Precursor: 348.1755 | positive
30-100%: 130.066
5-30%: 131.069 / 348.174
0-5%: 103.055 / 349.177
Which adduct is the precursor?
[M+H]+
Possible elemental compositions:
C11H25N9S2 (+2.3 ppm), C18H22F5N (+2.8 ppm), C18H25N3O2S (+4.3 ppm), C10H21N9O5 (+4.8 ppm), C16H27FNO4P (+5.9 ppm); 48 CHNOPSFCl formulas within 10 ppm
Proposed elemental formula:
C18H25N3O2S
Interpreted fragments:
130.066 C9H8N+
Which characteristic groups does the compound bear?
sulfone; tertiary amine; benzene ring; indole; piperidine
Structure, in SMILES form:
O=S1(=O)CCN(C2CCN(Cc3cccc4[nH]ccc34)CC2)CC1
MS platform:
Bruker timsTOF Pro 2
Collision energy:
20/40/60 eV combined
